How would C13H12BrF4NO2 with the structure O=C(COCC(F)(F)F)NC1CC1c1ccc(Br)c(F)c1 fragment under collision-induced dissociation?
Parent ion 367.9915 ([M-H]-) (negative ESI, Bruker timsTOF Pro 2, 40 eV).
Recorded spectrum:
68.996 = 9 = CF3- / 78.920 = 100 = Br- / 79.001 = 21 = C2HF2O- / 99.006 = 13 = C2H2F3O- / 210.956 = 4 = C9H5BrF- / 237.968 = 4 / 249.970 = 4 / 265.963 = 31
